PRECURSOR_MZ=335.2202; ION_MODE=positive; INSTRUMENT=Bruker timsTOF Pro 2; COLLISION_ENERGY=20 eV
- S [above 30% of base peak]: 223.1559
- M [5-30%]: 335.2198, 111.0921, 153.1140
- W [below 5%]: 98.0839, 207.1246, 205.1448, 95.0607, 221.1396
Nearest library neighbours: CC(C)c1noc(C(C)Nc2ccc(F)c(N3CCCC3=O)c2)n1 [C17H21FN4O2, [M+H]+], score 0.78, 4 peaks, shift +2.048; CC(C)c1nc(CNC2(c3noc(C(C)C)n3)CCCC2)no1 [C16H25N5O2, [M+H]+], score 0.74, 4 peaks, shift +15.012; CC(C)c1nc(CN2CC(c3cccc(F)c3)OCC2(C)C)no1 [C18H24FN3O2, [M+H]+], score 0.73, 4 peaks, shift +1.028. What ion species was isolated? [M+H]+. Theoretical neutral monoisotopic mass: 334.2117. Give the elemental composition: C16H26N6O2. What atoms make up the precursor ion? C16H27N6O2+. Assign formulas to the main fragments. 223.1559 C11H19N4O+, 207.1246 C10H15N4O+, 153.1140 C7H13N4+, 111.0921 C6H11N2+, 98.0839 C5H10N2+. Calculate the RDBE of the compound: 7. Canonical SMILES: CCCc1nc(CN2CCN(Cc3noc(CCC)n3)CC2)no1.
